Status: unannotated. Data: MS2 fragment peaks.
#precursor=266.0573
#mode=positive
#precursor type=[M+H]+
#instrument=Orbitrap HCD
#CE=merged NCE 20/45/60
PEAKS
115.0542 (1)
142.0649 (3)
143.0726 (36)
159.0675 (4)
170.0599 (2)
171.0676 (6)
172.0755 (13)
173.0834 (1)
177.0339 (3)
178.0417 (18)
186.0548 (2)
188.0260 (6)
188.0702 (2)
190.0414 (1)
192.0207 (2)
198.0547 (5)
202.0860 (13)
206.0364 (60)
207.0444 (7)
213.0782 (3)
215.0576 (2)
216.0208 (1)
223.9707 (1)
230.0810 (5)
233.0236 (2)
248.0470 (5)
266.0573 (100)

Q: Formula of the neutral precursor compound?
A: C13H12ClNO3
Q: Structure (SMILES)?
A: COC(=O)C(O)c1c(C)nc2ccccc2c1Cl
